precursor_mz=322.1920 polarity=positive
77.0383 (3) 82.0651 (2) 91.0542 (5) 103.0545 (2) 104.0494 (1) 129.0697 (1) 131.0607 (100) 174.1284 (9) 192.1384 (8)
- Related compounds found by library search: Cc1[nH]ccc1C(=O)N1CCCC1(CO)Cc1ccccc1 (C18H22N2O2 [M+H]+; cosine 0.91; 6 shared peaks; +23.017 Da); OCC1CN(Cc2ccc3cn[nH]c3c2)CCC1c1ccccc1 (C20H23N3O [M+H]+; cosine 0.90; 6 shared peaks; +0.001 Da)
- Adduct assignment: [M+H]+
- Best-fit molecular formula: C20H23N3O
- Structurally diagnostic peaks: 91.0542 = benzyl/tropylium, 77.0383 = phenyl
- Key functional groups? alcohol; tertiary amine; benzene ring; piperidine; pyrazole
- Best-matching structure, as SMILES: OCC1(c2ccccc2)CCCN(Cc2ccc3cn[nH]c3c2)C1
- Any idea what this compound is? {1-[(1H-indazol-6-yl)methyl]-3-phenylpiperidin-3-yl}methanol
- Which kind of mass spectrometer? Bruker timsTOF Pro 2
- Energy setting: 40 eV
- CCS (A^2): 177.3
